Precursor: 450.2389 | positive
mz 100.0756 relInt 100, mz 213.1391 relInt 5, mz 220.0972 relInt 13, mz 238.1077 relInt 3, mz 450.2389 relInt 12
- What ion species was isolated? [M+H]+
- Give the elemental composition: C26H31N3O4
- Deduce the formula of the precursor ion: C26H32N3O4+
- Functional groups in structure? amide; lactam; benzene ring; piperidine
- Enter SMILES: O=C1CCc2ccccc2N1C1CCN(C(=O)c2ccc(OCCCNC(C)=O)cc2)CC1
- MS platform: Orbitrap ID-X
- Energy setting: NCE 20%
